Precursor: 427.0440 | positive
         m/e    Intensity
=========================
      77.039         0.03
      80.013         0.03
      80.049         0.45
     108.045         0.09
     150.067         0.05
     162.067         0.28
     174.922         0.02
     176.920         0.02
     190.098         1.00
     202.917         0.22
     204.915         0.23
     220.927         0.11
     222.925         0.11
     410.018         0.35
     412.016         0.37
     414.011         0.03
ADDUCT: [M+NH4]+
FORMULA: C16H16BrN3O3S
NEUTRAL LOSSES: H3N (ammonia from the adduct) to 410.018
DIAGNOSTIC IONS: 77.039 = phenyl
SMILES: CC(C)(c1noc(C2(C#N)CCC2)n1)S(=O)(=O)c1ccc(Br)cc1
INSTRUMENT: Bruker timsTOF Pro 2
COLLISION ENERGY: stepped 20/40/60 eV
CCS: 193.1
